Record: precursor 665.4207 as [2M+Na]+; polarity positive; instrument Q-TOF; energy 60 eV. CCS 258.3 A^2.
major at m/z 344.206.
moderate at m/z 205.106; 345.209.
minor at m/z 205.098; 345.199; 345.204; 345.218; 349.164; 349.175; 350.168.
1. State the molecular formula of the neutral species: C16H27N5O2
2. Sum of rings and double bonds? 6
3. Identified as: (2S,4R)-N-[(1S)-1-cyclopentylethyl]-4-methoxy-2-(4-methyl-4H-1,2,4-triazol-3-yl)pyrrolidine-1-carboxamide
4. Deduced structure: COC1CC(c2nncn2C)N(C(=O)NC(C)C2CCCC2)C1
